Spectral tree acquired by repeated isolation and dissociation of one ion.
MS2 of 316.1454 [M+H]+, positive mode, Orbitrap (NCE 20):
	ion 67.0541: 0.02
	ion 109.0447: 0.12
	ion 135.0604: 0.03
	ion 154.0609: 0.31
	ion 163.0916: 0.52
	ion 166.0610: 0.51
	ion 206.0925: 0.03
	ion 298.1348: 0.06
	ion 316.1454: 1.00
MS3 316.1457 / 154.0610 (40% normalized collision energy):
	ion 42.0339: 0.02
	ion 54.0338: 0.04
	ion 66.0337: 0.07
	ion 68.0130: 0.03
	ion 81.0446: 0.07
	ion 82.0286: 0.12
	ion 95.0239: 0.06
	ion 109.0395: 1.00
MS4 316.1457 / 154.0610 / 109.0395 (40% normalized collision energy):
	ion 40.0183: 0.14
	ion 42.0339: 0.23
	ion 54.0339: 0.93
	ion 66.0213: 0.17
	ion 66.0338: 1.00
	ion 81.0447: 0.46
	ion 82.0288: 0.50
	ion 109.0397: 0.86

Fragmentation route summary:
C17H19FN3O2+, minus C11H11F gives C6H8N3O2+, minus CH3NO gives C5H5N2O+
Formula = C17H18FN3O2
Smiles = COc1nccc(C(=O)N2CCCC2Cc2cccc(F)c2)n1
